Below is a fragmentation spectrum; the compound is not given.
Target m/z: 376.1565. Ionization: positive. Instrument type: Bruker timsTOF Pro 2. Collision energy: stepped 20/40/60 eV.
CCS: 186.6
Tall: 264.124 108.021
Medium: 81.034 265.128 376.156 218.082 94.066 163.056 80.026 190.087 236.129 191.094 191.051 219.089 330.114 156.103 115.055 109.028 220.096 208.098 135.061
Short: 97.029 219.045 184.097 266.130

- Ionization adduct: [M+H]+
- Parent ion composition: C20H23FNO5+
- Note: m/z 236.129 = C13H18NO3+
- Which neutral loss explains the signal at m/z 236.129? C7H5FO2
- Write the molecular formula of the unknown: C20H22FNO5
- Number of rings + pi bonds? 10
- Substructures: ester, amide, benzene ring, piperidine, furan, aryl fluoride
- In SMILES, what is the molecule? CCOC(=O)C1CCCN(C(=O)c2ccc(COc3ccc(F)cc3)o2)C1
